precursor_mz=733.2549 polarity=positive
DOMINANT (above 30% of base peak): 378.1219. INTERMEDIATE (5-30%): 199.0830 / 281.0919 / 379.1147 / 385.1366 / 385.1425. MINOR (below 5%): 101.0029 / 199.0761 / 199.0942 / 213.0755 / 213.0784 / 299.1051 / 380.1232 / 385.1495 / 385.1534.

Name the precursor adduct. [2M+Na]+
So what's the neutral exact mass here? 355.1332
Which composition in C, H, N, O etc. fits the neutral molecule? C19H18FN3O3
SMILES: O=C(CNC(=O)c1cccc(F)c1)Nc1ccc(N2CCCC2=O)cc1
Known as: 2-[(3-fluorophenyl)formamido]-N-[4-(2-oxopyrrolidin-1-yl)phenyl]acetamide
Instrument: Bruker timsTOF Pro 2
Collision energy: 60 eV
CCS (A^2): 257.2
